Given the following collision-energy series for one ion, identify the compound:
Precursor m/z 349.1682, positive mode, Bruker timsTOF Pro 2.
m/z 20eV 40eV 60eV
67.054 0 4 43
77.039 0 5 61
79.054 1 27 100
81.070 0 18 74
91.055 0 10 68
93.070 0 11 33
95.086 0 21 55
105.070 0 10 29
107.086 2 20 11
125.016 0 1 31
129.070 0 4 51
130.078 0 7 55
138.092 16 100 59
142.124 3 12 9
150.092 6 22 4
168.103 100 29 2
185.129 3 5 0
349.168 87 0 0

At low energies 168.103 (C9H14NO2+) dominates the spectrum; 79.054 (C6H7+) does so at high energies.
Adduct: [M+H]+
Fragments: 168.103 C9H14NO2+; 150.092 C9H12NO+; 142.124 C8H16NO+; 138.092 C8H12NO+; 130.078 C10H10+; 129.070 C10H9+; 125.016 C7H6Cl+; 107.086 C8H11+
Formula: C19H25ClN2O2
Smiles: O=C(NCC1(c2cccc(Cl)c2)CC1)N1CCC2(CCOCC2)C1
